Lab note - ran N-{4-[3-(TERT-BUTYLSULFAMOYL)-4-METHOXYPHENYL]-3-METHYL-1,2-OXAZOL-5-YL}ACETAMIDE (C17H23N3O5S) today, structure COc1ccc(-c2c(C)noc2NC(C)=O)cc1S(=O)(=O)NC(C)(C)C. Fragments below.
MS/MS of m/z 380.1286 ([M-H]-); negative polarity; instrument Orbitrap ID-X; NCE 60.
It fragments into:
41.9980:268 = CNO-
63.9620:120 = O2S-
95.0135:76
102.0345:52
123.0084:613
135.0361:50 = C4H9NO2S-
136.0435:314 = C4H10NO2S-
139.0036:137
144.0452:62
201.0312:58
227.0622:999
253.0655:719 = C11H13N2O3S-
265.0646:83 = C12H13N2O3S-
